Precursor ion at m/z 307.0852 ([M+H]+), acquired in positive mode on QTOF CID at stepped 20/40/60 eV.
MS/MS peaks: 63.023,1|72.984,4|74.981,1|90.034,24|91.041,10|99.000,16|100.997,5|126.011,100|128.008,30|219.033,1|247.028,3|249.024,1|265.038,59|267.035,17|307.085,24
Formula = C15H15ClN2O3
Rdbe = 9
Smiles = CC(C)OC(=O)c1ccn(Cc2ccc(Cl)cn2)c(=O)c1
